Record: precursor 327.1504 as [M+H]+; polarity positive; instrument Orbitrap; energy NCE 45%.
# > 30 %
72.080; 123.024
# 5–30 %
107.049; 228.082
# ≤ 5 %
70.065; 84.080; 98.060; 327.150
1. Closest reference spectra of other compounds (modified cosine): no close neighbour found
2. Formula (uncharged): C19H19FN2O2
3. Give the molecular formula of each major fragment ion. 228.082 C14H11FNO+; 123.024 C7H4FO+; 107.049 C7H7O+; 72.080 C4H10N+
4. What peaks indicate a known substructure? 70.065 = pyrrolinium (proline/pyrrolidine immonium)
5. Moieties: amide, benzene ring, pyrrolidine, aryl fluoride
6. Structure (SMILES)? N(C(=O)c1cccc(F)c1)c1ccc(CC(=O)N2CCCC2)cc1
